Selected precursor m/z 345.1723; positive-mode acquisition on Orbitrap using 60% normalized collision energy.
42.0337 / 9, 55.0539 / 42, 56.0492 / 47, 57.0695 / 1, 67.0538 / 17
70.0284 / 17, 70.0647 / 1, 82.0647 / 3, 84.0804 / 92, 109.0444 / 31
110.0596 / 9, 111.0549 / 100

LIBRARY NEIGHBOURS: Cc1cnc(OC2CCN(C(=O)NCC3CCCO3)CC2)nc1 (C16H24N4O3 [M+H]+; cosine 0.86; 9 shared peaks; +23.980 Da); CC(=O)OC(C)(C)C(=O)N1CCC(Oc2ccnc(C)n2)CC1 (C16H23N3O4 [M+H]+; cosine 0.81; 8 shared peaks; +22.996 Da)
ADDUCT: [M+H]+
FORMULA: C18H21FN4O2
SMILES: Cc1nccc(OC2CCN(C(=O)NCc3ccc(F)cc3)CC2)n1
